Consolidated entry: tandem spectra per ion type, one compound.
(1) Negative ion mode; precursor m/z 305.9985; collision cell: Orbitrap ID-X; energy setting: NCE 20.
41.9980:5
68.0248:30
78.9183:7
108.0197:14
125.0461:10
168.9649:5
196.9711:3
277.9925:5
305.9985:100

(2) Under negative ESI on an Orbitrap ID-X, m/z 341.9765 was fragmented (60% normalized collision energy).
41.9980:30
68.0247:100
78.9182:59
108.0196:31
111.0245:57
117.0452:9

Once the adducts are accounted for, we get 307.0058 from 305.9985 as [M-H]-; 307.0071 from 341.9765 as [M+Cl]-.
Q: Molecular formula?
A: C11H10BrN5O
Q: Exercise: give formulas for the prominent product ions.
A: from the [M-H]- precursor, 125.0461 C4H5N4O-; 108.0197 C4H2N3O-; 78.9183 Br-; 68.0248 C2H2N3-; 41.9980 CNO-
Q: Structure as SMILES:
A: O=C(Cn1cncn1)NN=Cc1cccc(Br)c1
Q: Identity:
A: N'-(3-bromobenzylidene)-2-(1H-1,2,4-triazol-1-yl)acetohydrazide
